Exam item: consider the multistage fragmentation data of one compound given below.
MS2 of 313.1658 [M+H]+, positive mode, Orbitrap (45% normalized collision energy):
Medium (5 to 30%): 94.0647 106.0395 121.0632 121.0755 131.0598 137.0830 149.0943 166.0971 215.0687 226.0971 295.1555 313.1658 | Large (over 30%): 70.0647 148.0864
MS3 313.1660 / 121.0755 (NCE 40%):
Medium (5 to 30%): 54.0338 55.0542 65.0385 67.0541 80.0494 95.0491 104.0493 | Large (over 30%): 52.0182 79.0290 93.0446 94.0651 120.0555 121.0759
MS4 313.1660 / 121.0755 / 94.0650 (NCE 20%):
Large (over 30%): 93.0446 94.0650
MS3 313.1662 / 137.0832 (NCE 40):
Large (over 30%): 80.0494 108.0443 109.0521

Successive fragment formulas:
C17H21N4O2+, minus C9H10N3O gives C8H11NO+
Formula: C17H20N4O2
Smiles: c1cc(OCC)ccc1NC(=O)c1cncc(N2CCCC2)n1
